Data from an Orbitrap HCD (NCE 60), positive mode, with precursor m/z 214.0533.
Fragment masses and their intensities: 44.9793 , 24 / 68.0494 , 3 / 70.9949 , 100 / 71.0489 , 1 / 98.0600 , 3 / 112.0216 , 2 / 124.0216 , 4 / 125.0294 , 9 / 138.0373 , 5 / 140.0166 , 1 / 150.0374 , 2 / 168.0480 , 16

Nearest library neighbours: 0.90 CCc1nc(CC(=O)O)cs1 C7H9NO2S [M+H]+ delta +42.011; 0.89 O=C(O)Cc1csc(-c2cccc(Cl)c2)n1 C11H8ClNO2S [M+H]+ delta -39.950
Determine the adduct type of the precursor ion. [M+H]+
Monoisotopic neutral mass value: 213.0460
Suggest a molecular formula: C9H11NO3S
Inferred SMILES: O=C(O)Cc1csc(C2CCOC2)n1
